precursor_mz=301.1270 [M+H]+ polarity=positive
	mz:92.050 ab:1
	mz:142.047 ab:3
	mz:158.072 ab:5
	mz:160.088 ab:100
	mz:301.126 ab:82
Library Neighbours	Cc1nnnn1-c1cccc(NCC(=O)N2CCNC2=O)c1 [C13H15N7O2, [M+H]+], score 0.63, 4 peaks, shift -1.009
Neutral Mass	300.1187
Formula	C16H14F2N4
Fragments	160.088 C9H10N3+; 158.072 C9H8N3+
Groups	secondary amine, benzene ring, pyridine, pyrazole, aryl fluoride
Smiles	Fc1cccc(F)c1CNCc1ccc(-n2cccn2)nc1
Instrument	Bruker timsTOF Pro 2
Collision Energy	20 eV
Ccs	164.0
